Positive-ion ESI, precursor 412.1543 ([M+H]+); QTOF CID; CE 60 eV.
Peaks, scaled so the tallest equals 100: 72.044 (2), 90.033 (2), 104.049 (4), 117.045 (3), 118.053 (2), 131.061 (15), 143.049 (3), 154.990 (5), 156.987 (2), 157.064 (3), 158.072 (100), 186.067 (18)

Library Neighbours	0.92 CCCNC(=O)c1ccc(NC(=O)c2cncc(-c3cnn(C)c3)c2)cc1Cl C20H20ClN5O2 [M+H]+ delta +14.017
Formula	C21H22ClN5O2
Rdbe	13
Groups	amide; benzene ring; pyridine; pyrazole; aryl chloride
Smiles	CCN(CC)C(=O)c1ccc(NC(=O)c2cncc(-c3cnn(C)c3)c2)cc1Cl
